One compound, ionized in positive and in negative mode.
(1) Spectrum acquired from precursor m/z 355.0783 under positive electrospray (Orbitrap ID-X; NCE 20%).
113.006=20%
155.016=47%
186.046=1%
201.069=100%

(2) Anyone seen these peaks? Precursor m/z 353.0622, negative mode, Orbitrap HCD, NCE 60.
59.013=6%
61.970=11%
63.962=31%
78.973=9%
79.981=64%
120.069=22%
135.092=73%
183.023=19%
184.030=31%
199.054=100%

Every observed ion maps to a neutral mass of 354.0710 from 355.0783 as [M+H]+; 354.0695 from 353.0622 as [M-H]-.
Give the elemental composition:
C15H18N2O4S2
Peak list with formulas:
from the [M-H]- precursor, 199.054 C8H11N2O2S-, 184.030 C7H8N2O2S-, 183.023 C7H7N2O2S-, 79.981 H2NO2S-, 63.962 O2S-
Translate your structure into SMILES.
OC(=O)CC(NS(=O)(=O)c1cccc(N(C)C)c1)c1cccs1
